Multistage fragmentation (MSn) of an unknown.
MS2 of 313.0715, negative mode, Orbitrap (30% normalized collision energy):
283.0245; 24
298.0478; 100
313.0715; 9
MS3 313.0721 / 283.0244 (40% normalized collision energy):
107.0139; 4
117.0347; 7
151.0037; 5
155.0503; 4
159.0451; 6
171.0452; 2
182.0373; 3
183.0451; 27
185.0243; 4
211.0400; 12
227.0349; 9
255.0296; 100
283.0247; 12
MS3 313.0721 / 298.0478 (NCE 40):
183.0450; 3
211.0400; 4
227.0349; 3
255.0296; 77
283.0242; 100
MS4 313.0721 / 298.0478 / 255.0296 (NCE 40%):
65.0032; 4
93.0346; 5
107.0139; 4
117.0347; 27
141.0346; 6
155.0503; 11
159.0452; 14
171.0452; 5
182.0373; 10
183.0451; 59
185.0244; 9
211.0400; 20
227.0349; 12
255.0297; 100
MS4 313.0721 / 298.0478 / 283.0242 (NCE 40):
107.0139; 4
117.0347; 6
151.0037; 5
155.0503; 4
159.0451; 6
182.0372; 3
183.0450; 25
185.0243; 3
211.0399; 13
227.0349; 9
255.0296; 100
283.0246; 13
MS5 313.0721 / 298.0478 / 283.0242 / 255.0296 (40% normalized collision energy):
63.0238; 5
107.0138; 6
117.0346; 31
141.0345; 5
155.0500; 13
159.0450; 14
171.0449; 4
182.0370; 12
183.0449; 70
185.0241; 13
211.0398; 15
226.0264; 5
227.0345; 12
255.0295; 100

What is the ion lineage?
C17H13O6-, minus C2H6 gives C15H7O6-
C17H13O6-, minus CH3 gives C16H10O6-, minus C2H3O gives C14H7O5-
C17H13O6-, minus CH3 gives C16H10O6-, minus CH3 gives C15H7O6-, minus CO gives C14H7O5-
{"adduct": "[M-H]-", "formula": "C17H14O6", "class": "Phenylpropanoids and polyketides / Flavonoids", "name": "Kumatakenin", "smiles": "COc1cc(O)c2c(=O)c(OC)c(-c3ccc(O)cc3)oc2c1", "reported_from": "Glycyrrhiza glabra, Chiliadenus iphionoides, Glycyrrhiza aspera, Cistus laurifolius and 40 more"}
